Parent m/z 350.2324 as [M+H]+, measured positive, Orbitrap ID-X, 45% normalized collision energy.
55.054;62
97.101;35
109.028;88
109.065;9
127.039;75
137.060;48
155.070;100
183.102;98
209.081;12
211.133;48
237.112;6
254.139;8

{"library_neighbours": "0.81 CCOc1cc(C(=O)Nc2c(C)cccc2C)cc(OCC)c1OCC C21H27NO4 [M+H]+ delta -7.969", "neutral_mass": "349.2253", "candidate_formulas": "C20H31NO4 (-0.5 ppm), C21H32FNS (+3.4 ppm), C13H28FN7O3 (+3.9 ppm), C13H28F5N5 (-3.9 ppm); 10 CHNOPSFCl formulas within 5 ppm", "formula": "C20H31NO4", "groups": "amide; benzene ring", "smiles": "O(CC)c1cc(C(=O)NC2CCCCC2C)cc(OCC)c1OCC"}
